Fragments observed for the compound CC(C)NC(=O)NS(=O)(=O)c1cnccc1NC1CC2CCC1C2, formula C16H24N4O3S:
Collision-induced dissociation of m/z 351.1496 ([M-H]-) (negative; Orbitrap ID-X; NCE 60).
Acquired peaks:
major (over 30%): 61.9699 [NOS-],124.9931,266.0950
moderate (5 to 30%): 77.9647 [NO2S-],96.9983 [C4H3NS-],107.0480,157.0759,172.0173 [C5H6N3O2S-],200.1179
minor (up to 5%): 108.0559,118.0402,126.0009 [C5H4NOS-]
